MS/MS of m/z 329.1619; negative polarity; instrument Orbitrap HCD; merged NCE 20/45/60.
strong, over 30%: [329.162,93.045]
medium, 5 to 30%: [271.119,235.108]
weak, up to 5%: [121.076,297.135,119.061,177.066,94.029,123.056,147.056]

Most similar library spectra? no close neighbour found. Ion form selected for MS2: [M-H]-. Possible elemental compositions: C17H22N4O3 (0.0 ppm), C15H24F2N4S (+0.6 ppm), C13H26F3N2O2P (+2.4 ppm), C10H28ClN6O2P (-2.5 ppm), C16H26O7 (+4.0 ppm); 21 CHNOPSFCl formulas within 5 ppm. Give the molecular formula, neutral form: C17H22N4O3. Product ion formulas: 271.119 C14H15N4O2-, 235.108 C12H15N2O3-, 93.045 C5H5N2-. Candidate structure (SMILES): COCCOc1cc(CNC(=O)C2CCc3nc[nH]c3C2)ccn1.
